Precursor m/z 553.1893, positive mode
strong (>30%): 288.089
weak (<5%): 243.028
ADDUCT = [2M+Na]+
NEUTRAL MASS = 265.0997
FORMULA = C11H15N5OS
FRAGMENTS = 288.089 C11H15N5NaOS+
INSTRUMENT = Bruker timsTOF Pro 2
COLLISION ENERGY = 20 eV
CCS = 234.6
